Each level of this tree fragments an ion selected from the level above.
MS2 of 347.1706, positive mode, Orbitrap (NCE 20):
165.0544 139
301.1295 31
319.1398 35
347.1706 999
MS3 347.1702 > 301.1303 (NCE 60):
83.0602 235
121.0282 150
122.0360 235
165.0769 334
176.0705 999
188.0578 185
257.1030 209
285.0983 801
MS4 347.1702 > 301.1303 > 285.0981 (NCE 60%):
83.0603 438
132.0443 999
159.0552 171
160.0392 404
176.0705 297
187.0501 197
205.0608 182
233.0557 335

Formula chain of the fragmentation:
C17H23N4O4+ -(C2H6O)-> C15H17N4O3+ -(CH4)-> C14H13N4O3+
Precursor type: [M+H]+. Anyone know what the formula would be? C17H22N4O4. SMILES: O(C)c1cc(C(=O)Nc2cnc(OCC)nc2N(C)C)ccc1OC.
